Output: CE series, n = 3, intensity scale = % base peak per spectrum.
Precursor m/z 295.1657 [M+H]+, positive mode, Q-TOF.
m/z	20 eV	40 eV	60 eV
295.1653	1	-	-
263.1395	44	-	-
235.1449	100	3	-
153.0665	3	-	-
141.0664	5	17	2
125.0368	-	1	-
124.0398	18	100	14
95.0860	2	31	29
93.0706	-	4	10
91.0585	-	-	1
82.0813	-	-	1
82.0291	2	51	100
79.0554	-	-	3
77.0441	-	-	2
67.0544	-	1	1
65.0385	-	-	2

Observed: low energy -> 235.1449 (C13H19N2O2+) base peak; high energy -> 82.0291 (C4H4NO+) base peak.
{"formula": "C15H22N2O4", "smiles": "COC(=O)C1(CNC(=O)c2c(C)noc2C)CCCCC1"}
